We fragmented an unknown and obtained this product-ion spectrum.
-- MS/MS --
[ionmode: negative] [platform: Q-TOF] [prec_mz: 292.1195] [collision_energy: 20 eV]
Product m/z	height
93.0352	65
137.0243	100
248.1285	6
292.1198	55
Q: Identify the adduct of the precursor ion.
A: [M-H]-
Q: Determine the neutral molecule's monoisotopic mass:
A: 293.1263
Q: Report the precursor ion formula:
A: C15H18NO5-
Q: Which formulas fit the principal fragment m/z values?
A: 248.1285 C14H18NO3-, 137.0243 C7H5O3-, 93.0352 C6H5O-
Q: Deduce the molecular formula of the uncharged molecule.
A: C15H19NO5
Q: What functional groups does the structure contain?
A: carboxylic acid, amide, benzene ring
Q: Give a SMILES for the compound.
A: O=C(O)c1ccc(OCCNC(=O)C2CCOCC2)cc1
